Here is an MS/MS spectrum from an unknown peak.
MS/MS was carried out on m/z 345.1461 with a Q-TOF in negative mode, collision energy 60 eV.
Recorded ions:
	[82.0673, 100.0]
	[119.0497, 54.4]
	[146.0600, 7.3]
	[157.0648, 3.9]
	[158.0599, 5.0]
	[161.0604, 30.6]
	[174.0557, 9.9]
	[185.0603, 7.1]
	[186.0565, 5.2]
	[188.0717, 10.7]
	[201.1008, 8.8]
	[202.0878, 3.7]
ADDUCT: [M-H]-
FRAGMENTS: 161.0604 C10H9O2-, 119.0497 C8H7O-, 82.0673 C5H8N-
FORMULA: C18H22N2O5
SMILES: O=C(c1ccc2c(c1)COC2)N1CCN(C2(C(=O)O)CCOC2)CC1
NAME: 3-[4-(1,3-dihydro-2-benzofuran-5-carbonyl)piperazin-1-yl]oxolane-3-carboxylic acid
